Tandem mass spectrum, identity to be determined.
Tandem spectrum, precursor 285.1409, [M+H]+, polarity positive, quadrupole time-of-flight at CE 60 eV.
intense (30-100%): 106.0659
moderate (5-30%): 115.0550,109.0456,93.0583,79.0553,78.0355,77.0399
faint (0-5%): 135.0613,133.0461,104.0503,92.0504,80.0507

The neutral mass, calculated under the [M+H]+ assumption, is 285.1409 - 1.0073 = 284.1336 Da.
25 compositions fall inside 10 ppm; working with C17H17FN2O (+4.0 ppm; RDBE 10).
Breaking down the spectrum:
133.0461 C9H6F+, loss of C8H12N2O
109.0456 C7H6F+, loss of C10H12N2O; fluorobenzyl
Conclusion: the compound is c1(F)ccc(C2(C(=O)NCCc3cccnc3)CC2)cc1, formula C17H17FN2O.
Caveat: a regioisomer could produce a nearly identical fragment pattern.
